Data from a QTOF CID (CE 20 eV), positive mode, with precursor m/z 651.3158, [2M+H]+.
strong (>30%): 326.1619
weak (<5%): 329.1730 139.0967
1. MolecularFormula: C17H19N5O2
2. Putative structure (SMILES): n1nc(CNC(=O)NC(C)c2cc3ccccc3o2)n2c1CCC2
